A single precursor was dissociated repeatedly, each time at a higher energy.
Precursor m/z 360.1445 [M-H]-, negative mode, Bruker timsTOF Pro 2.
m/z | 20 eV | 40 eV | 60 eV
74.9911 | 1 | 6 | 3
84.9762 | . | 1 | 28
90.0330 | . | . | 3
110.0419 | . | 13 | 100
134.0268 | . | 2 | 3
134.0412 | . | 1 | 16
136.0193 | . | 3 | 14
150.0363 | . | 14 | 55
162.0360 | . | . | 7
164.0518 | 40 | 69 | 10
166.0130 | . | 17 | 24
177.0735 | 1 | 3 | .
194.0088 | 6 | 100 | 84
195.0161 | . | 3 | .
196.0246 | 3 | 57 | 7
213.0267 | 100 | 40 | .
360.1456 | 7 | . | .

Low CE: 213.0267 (C9H8FNO2S-) most intense. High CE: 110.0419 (C6H5FN-) most intense.
Propose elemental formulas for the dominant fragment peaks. 213.0267 C9H8FNO2S-; 196.0246 C9H7FNOS-; 194.0088 C9H5FNOS-; 166.0130 C8H5FNS-; 164.0518 C9H7FNO-; 150.0363 C8H5FNO-; 134.0412 C8H5FN-; 110.0419 C6H5FN-. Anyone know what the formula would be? C20H24FNO2S. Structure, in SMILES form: CC(C)(C)c1ccc(CS(=O)CCC(=O)Nc2ccc(F)cc2)cc1.
